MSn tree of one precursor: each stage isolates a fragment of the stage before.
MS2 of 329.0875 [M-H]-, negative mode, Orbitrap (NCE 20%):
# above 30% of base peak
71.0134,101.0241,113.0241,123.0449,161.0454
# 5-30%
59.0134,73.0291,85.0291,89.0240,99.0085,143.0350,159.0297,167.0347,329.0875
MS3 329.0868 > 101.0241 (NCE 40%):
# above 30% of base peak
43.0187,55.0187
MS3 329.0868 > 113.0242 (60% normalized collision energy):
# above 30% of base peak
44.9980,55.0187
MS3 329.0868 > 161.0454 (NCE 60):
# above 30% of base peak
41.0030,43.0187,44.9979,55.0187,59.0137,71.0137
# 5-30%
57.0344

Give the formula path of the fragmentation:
C14H17O9- -(C10H12O6)-> C4H5O3-
C14H17O9- -(C9H12O6)-> C5H5O3-
C14H17O9- -(C8H8O4)-> C6H9O5-
{"formula": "C14H18O9", "class": "Organooxygen compounds / Carbohydrates and carbohydrate conjugates", "np_class": "Shikimates and Phenylpropanoids / Phenolic acids (C6-C1) / Simple phenolic acids", "smiles": "O=C(O)Cc1cc(O)ccc1OC1OC(CO)C(O)C(O)C1O", "name": "Phaseoloidin", "main_family": "Fabaceae"}
